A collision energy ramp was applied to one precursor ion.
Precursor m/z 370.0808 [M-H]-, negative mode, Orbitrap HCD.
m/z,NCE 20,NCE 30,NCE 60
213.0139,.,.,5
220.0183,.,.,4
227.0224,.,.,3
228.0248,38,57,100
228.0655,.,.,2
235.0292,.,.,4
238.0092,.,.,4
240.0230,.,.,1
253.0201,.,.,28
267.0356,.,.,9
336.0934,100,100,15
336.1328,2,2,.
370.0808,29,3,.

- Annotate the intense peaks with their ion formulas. 228.0248 C8H4F6N-
- Assigned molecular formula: C14H15F6N3S
- What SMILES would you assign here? FC(F)(F)c1cc(NC(=S)NCC2CCCN2)cc(C(F)(F)F)c1
